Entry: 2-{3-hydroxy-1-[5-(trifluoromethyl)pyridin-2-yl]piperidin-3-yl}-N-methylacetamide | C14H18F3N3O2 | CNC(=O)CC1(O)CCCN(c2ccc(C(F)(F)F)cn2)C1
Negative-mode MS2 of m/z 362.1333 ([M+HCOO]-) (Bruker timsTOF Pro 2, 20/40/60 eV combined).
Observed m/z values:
```
203.0630|10 (C11H8FN2O-)
223.0691|25 (C11H9F2N2O-)
243.0757|100 (C11H10F3N2O-)
316.1288|27 (C14H17F3N3O2-)
```
CCS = 178.5
